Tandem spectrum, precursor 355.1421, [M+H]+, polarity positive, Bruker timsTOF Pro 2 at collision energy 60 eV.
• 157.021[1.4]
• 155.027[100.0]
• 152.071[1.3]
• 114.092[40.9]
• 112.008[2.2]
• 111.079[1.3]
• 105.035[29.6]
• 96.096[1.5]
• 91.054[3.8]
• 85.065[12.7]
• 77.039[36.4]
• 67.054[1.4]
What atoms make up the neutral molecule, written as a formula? C17H23ClN2O4. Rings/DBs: 7. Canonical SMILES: COc1ccc(CN(C)C(=O)CN2CCCCC(O)C2=O)cc1Cl.
